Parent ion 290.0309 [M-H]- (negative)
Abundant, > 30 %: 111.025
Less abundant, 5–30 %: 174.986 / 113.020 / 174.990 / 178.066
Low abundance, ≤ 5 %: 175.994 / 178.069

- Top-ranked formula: C11H11F2NO4S
- What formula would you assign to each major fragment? 113.020 C6H3F2-
- Candidate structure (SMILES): O=C(O)C1CCCN1S(=O)(=O)c1c(F)cccc1F
- Instrument: Bruker timsTOF Pro 2
- Which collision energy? 20/40/60 eV combined
- CCS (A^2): 153.5
